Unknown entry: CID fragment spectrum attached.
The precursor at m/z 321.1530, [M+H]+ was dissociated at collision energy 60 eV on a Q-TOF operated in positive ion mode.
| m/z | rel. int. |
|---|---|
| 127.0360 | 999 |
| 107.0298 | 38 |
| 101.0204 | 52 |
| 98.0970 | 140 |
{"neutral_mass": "320.1449", "precursor_ion": "C16H19F2N4O+", "fragments": "127.0360 C7H5F2+, 98.0970 C6H12N+", "formula": "C16H18F2N4O", "rdbe": "9", "groups": "amide, benzene ring, piperidine, aryl fluoride", "smiles": "n1cnn(CC2CCCN(C(=O)Cc3c(F)cccc3F)C2)c1", "name": "2-(2,6-difluorophenyl)-1-{3-[(1H-1,2,4-triazol-1-yl)methyl]piperidin-1-yl}ethan-1-one"}
